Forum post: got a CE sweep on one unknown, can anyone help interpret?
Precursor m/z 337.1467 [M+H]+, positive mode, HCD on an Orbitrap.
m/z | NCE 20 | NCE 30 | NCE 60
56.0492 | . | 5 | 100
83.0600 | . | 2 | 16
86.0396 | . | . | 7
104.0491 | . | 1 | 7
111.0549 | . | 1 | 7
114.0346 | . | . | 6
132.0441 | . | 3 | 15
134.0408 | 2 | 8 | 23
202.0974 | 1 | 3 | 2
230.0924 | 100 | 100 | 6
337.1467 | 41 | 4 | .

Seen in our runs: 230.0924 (C12H12N3O2+) tops the low-energy scan, 56.0492 (C3H6N+) tops the high-energy scan.
Exercise: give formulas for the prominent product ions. 230.0924 C12H12N3O2+, 134.0408 C5H6F2NO+, 83.0600 C4H7N2+, 56.0492 C3H6N+
Formula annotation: C16H18F2N4O2
Structure, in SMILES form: Cc1c(NC(=O)N2CCC(F)(F)C2)c(=O)n(-c2ccccc2)n1C
